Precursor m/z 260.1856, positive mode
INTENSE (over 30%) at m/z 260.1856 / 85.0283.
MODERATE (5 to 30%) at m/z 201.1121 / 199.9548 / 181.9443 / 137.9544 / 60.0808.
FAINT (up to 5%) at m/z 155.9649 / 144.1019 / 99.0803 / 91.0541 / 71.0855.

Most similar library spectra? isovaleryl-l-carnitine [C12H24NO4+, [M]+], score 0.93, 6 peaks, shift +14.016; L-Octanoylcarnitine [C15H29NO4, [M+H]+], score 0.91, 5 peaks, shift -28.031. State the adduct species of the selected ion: [M]+. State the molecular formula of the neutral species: C13H26NO4+. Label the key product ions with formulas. 201.1121 C10H17O4+; 85.0283 C4H5O2+; 60.0808 C3H10N+. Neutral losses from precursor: C3H9N (trimethylamine) to 201.1121. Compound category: Fatty acid esters. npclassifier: Fatty acids; Fatty esters. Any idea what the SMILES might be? CCCCCC(=O)OC(CC(=O)O)C[N+](C)(C)C. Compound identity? (R)-3-CARBOXY-2-(HEXANOYLOXY)-N,N,N-TRIMETHYLPROPAN-1-AMINIUM. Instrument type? Orbitrap ID-X. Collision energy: NCE 20%.
